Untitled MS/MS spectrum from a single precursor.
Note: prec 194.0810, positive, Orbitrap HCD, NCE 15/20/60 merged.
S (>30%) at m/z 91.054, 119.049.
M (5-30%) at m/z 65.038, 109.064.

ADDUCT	[M+H]+
FORMULA	C10H11NO3
CLASS	Organic acids and derivatives / Carboxylic acids and derivatives
NAME	4-Methylhippuric acid
SMILES	Cc1ccc(C(=O)NCC(=O)O)cc1
